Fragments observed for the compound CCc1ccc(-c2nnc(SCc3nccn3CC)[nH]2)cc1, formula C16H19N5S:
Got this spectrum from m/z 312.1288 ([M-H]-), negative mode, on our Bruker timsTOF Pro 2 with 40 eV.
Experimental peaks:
175.0456 : 100 / 203.0517 : 65 "C10H9N3S-" / 130.0671 : 19 / 160.0236 : 14
